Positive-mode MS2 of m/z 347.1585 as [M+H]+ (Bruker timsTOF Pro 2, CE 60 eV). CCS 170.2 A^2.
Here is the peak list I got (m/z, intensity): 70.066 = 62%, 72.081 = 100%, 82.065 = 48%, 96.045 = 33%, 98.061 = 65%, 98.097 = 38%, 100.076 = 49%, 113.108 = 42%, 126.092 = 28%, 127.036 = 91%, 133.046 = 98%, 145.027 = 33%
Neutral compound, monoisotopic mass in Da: 346.1504
Fragment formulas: 98.061 C5H8NO+; 72.081 C4H10N+; 70.066 C4H8N+
From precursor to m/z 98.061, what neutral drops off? C11H14F3NO2
What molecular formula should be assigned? C16H21F3N2O3
Present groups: lactam; alcohol; tertiary amine; benzene ring; trifluoromethyl
SMILES: CN1CCC(N(C)CC(O)COc2ccccc2C(F)(F)F)C1=O
